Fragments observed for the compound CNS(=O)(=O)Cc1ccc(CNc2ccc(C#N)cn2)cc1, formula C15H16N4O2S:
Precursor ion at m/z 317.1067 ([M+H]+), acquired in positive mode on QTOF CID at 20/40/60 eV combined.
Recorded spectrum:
data = [
    (77.039, 7, "C6H5+"),
    (78.047, 12, "C6H6+"),
    (91.055, 14, "C7H7+"),
    (103.029, 12, "C6H3N2+"),
    (103.055, 16, "C8H7+"),
    (104.062, 80, "C8H8+"),
    (119.049, 7),
    (119.073, 8, "C8H9N+"),
    (132.056, 7, "C7H6N3+"),
    (198.059, 27, "C9H12NO2S+"),
    (222.103, 100, "C14H12N3+"),
    (317.107, 12, "C15H17N4O2S+")
]
CCS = 170.6
